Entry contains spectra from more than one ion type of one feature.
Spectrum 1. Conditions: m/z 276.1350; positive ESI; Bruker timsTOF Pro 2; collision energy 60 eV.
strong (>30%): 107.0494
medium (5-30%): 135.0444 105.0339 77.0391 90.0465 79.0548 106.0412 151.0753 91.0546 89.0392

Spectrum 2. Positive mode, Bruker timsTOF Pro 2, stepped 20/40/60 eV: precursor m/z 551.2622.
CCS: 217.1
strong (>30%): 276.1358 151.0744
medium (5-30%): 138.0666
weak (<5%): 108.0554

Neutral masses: 275.1277 from 276.1350 as [M+H]+, 275.1275 from 551.2622 as [2M+H]+.
Neutral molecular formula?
C14H17N3O3
Main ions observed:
from the [2M+H]+ precursor, 276.1358 C14H18N3O3+, 151.0744 C9H11O2+, 138.0666 C6H8N3O+
Best-matching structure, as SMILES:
COc1ccc(CN(C)c2cc(O)ncn2)cc1OC
Common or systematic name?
6-{[(3,4-dimethoxyphenyl)methyl](methyl)amino}pyrimidin-4-ol
